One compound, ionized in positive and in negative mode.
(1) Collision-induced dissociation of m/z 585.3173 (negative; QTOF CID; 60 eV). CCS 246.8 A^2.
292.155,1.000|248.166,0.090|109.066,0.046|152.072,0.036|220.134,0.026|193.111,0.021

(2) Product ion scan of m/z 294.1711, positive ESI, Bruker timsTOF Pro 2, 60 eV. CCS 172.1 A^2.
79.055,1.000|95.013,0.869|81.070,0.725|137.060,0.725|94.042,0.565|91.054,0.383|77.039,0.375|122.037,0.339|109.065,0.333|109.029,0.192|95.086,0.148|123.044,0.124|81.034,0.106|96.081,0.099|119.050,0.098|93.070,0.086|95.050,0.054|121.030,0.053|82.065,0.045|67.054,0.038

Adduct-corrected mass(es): 293.1623 from 585.3173 as [2M-H]-, 293.1638 from 294.1711 as [M+H]+.
Empirical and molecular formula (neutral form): C16H23NO4
Fragment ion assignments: from the [M+H]+ precursor, 137.060 C8H9O2+; 95.013 C5H3O2+; 94.042 C6H6O+; 81.070 C6H9+; 79.055 C6H7+
Write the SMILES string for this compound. C1CN(C(=O)c2ccoc2C(C)C)CCC1CCC(=O)O
Compound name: 3-{1-[2-(propan-2-yl)furan-3-carbonyl]piperidin-4-yl}propanoic acid
